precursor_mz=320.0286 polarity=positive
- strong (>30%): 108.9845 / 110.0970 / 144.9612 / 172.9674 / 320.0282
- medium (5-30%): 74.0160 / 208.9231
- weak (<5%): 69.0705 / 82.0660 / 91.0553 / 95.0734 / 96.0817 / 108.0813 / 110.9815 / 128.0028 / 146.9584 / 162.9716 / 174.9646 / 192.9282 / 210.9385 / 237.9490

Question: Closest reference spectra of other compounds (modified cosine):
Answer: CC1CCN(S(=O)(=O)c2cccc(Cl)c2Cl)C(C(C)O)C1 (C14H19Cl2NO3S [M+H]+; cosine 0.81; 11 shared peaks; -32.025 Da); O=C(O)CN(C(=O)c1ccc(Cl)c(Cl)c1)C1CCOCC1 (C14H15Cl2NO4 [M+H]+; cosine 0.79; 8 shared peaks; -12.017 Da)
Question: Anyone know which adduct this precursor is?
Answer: [M+H-H2O]+
Question: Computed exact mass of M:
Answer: 337.0306
Question: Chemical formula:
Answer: C13H17Cl2NO3S
Question: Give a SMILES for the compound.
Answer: CC(C)(O)C1CCCN1S(=O)(=O)c1ccc(Cl)c(Cl)c1
Question: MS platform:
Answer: Bruker timsTOF Pro 2
Question: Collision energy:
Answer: 20/40/60 eV combined
Question: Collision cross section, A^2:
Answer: 166.2
